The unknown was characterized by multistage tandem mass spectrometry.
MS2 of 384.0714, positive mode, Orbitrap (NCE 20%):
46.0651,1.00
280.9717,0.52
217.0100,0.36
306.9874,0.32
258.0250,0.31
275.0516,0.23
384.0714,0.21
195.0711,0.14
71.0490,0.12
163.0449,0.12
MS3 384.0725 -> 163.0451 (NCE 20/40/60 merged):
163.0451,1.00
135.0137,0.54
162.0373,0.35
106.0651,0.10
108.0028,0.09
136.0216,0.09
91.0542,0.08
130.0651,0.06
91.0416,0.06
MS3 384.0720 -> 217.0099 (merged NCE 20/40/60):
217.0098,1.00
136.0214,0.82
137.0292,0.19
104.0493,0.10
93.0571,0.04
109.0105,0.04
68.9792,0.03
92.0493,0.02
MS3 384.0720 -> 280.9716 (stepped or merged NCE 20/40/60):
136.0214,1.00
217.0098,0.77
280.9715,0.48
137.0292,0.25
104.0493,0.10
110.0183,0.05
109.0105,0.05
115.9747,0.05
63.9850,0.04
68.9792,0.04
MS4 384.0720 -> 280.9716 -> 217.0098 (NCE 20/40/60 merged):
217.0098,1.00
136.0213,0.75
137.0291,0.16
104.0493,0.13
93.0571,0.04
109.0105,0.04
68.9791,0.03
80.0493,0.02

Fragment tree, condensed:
C12H22N3O5S3+ -(C5H13NO3S)-> C7H9N2O2S2+
C12H22N3O5S3+ -(C5H13NO)-> C7H9N2O4S3+ -(O2S)-> C7H9N2O2S2+
Adduct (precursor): [M+H]+
MolecularFormula: C12H21N3O5S3
So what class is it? Thienothiazines
What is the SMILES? C1(NCC)CN(CCCOC)S(=O)(=O)c2sc(S(N)(=O)=O)cc21
Name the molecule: Brinzolamide
